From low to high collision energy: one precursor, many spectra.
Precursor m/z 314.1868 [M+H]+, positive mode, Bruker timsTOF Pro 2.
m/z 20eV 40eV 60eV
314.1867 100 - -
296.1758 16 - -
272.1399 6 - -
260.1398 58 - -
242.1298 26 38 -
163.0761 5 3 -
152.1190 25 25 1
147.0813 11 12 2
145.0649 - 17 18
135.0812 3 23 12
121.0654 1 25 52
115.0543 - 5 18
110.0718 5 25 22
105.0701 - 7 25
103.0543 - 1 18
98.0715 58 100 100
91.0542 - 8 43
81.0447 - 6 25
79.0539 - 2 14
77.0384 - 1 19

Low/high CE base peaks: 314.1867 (C18H24N3O2+) / 98.0715 (C4H8N3+).
fragments: 296.1758 C18H22N3O+; 260.1398 C14H18N3O2+; 242.1298 C14H16N3O+; 152.1190 C8H14N3+; 147.0813 C10H11O+; 145.0649 C10H9O+; 135.0812 C9H11O+; 121.0654 C8H9O+
formula: C18H23N3O2
smiles: COc1cccc(CCC(=O)Nc2c(C)cnn2CC2CC2)c1
name: N-[1-(cyclopropylmethyl)-4-methyl-1H-pyrazol-5-yl]-3-(3-methoxyphenyl)propanamide
